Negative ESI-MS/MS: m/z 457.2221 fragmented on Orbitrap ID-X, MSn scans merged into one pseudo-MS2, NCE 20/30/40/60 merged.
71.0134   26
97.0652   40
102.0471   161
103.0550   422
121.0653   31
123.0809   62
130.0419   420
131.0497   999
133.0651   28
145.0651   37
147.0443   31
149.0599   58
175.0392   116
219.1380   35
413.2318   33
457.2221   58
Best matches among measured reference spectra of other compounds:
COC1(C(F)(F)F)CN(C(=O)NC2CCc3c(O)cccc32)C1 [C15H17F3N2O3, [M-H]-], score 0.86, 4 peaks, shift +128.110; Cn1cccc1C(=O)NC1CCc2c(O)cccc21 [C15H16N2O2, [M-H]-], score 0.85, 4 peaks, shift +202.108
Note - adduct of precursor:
[M-H]-
Which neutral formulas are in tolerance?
C27H33ClF2N2 (-1.4 ppm), C26H34O7 (-2.4 ppm), C22H30N6O5 (+3.5 ppm); 78 CHNOPSFCl formulas within 5 ppm
Formula:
C26H34O7
SMILES:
COC1C(OC(=O)C=CC=CC=CC=CC(=O)O)CCC2(CO2)C1C1(C)OC1CC=C(C)C
Proposed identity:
fumagillin
The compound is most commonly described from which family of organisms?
Trichocomaceae
